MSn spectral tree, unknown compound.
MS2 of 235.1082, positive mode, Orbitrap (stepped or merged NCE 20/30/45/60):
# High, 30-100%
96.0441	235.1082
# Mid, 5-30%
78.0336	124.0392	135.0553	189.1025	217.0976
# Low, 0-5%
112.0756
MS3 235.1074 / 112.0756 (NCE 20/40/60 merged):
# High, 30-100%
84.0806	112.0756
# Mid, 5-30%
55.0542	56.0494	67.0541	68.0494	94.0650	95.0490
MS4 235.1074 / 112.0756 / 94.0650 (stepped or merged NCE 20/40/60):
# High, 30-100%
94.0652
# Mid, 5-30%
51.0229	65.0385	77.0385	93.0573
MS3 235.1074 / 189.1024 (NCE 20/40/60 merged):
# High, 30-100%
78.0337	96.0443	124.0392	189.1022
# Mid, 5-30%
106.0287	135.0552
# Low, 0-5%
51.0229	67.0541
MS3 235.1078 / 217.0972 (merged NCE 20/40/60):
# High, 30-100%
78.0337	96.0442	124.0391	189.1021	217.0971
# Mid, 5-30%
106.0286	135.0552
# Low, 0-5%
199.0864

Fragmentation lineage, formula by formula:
C12H15N2O3+, minus C6H5NO2 gives C6H10NO+, minus H2O gives C6H8N+
C12H15N2O3+, minus CH2O2 gives C11H13N2O+
C12H15N2O3+, minus H2O gives C12H13N2O2+
Adduct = [M+H]+
Formula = C12H14N2O3
Smiles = O=C(O)C1CCN(C(=O)c2ccccn2)CC1
